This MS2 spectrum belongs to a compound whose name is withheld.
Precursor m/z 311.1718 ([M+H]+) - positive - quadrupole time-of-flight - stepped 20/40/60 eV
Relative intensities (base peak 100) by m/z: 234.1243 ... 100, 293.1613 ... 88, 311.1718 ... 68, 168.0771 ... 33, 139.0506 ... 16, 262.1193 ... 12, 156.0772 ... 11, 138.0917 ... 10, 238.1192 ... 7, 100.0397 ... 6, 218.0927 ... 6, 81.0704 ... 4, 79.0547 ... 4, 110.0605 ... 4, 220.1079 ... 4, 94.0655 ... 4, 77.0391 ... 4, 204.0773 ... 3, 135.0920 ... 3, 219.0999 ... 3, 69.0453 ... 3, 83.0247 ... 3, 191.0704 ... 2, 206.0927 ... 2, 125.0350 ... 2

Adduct [M+H]+ -> M = 311.1718 - 1.0073 = 310.1645 Da
Filtering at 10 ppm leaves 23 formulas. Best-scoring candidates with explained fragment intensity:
C14H22N4O4 +1.3 ppm, 94%
C12H24F2N4OS +2.0 ppm, 42%
C9H23ClN8O2 +4.1 ppm, 65%
C14H22F4N2O -7.4 ppm, 44%
The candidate C14H22N4O4 wins on explained fragment intensity; error +1.3 ppm, RDBE 6.
Observed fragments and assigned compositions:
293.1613 C14H21N4O3+, loss of water (H2O)
262.1193 C13H16N3O3+, loss of CH7NO
238.1192 C11H16N3O3+, loss of C3H7NO
234.1243 C12H16N3O2+, loss of C2H7NO2
168.0771 C7H10N3O2+, loss of C7H13NO2
156.0772 C6H10N3O2+, loss of C8H13NO2
139.0506 C6H7N2O2+, loss of C8H16N2O2
138.0917 C8H12NO+, loss of C6H11N3O3
100.0397 C4H6NO2+, loss of C10H17N3O2
Best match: 2-[1-(4,6-dimethoxypyrimidin-2-yl)-3-hydroxypiperidin-3-yl]-N-methylacetamide (C14H22N4O4), SMILES CNC(=O)CC1(O)CCCN(c2nc(OC)cc(OC)n2)C1
